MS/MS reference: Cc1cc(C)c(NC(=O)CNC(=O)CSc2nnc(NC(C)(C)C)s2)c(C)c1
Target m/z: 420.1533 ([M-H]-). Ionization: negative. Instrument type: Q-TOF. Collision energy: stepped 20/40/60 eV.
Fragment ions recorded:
abundant (30-100%): 134.0979 [C9H12N-]; 191.1192 [C11H15N2O-]; 208.0809; 264.0951; 265.1022 [C13H17N2O2S-]; 346.1716
less abundant (5-30%): 173.1085 [C11H13N2-]; 216.1149; 217.0987 [C12H13N2O2-]; 305.1079; 386.1664; 420.1544 [C19H26N5O2S2-]
